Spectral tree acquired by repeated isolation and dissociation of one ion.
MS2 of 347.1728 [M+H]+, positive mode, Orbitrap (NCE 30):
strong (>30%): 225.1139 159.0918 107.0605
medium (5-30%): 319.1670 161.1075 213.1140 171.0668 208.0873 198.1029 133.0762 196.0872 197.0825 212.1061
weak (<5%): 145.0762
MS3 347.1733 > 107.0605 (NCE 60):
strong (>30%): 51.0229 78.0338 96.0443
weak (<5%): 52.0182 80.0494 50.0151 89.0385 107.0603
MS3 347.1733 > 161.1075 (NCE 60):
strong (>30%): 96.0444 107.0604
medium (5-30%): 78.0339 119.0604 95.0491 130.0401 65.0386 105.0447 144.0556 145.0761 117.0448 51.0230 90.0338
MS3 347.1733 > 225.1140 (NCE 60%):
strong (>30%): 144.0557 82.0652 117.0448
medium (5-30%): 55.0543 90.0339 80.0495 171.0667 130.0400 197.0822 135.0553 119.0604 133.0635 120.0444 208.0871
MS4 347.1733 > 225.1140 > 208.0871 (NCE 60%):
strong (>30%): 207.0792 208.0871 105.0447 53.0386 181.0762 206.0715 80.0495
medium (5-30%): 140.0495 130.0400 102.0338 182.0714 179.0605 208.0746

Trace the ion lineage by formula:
C18H19N8+ -(C12H12N6)-> C6H7N2+
C18H19N8+ -(C8H6N6)-> C10H13N2+
1. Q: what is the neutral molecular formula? C18H18N8
2. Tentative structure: c1ccc(NCC2CCN(c3nc4ccccc4n4nnnc34)C2)nc1
